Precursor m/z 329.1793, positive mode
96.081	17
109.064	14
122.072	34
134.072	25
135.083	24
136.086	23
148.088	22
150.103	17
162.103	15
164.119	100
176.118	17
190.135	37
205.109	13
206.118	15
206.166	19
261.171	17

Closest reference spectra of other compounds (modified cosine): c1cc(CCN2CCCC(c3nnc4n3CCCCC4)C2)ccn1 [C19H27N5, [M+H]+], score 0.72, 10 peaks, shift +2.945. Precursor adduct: [M+H]+. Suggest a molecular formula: C15H22F2N4O2. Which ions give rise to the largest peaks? 136.086 C7H10N3+; 134.072 C7H8N3+; 122.072 C6H8N3+. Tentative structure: O=C(COC(F)F)N1CCCC(c2nnc3n2CCCCC3)C1. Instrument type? Bruker timsTOF Pro 2. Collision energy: 60 eV. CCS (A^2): 171.2.
